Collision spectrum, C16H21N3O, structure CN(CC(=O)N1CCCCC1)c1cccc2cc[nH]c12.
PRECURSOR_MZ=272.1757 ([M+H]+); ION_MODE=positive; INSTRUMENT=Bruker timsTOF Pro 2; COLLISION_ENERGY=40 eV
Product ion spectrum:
#mz,Intensity
116.0495,22
117.0577,51
118.0653,92
130.0655,79
143.0606,27
144.0686,197
146.0843,137
159.0923,999
Collision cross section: 165.4
